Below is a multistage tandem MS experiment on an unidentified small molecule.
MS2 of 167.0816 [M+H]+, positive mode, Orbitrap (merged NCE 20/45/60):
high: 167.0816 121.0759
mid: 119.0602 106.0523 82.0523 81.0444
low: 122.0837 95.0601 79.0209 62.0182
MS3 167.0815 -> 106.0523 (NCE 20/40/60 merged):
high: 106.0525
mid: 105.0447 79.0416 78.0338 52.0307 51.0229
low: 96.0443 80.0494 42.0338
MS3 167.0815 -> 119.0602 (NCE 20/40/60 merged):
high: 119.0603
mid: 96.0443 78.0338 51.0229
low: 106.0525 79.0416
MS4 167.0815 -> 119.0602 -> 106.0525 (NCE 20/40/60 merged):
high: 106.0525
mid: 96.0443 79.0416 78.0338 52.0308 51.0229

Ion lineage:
C8H11N2O2+ -(C2H5O2)-> C6H6N2+
C8H11N2O2+ -(CH4O2)-> C7H7N2+ -(CH)-> C6H6N2+
What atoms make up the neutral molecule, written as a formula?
C8H10N2O2
Structural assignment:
C1c2nccn2CCC1C(=O)O
